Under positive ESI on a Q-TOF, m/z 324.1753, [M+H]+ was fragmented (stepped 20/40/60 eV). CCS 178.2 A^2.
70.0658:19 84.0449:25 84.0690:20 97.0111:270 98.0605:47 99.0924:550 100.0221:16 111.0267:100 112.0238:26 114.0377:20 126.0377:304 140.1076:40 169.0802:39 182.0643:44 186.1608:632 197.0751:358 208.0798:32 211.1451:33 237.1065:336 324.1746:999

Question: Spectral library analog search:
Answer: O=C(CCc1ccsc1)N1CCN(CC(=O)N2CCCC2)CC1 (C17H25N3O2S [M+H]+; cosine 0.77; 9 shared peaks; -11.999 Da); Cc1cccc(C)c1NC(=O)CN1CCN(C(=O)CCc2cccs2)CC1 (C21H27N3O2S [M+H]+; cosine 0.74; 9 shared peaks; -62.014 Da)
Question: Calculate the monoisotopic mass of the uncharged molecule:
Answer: 323.1667
Question: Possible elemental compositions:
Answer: C14H30NO3PS (-1.2 ppm), C9H25N9S2 (+1.8 ppm), C12H25N3O7 (-3.8 ppm), C16H25N3O2S (+3.9 ppm); 27 CHNOPSFCl formulas within 10 ppm
Question: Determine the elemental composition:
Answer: C16H25N3O2S
Question: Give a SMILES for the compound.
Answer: CC(C)NC(=O)CN1CCN(C(=O)CCc2ccsc2)CC1
